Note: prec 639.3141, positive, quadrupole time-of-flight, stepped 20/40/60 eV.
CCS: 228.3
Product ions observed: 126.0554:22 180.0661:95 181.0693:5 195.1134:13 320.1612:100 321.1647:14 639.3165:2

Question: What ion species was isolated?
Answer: [2M+H]+
Question: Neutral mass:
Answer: 319.1532
Question: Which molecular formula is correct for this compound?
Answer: C16H21N3O4
Question: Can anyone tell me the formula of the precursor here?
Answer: C32H43N6O8+
Question: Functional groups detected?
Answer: amide, lactam, pyridine, piperidine
Question: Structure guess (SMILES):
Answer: Cc1cc(O)cc(=O)n1CCC(=O)N1CCCC2C(=O)NCC21
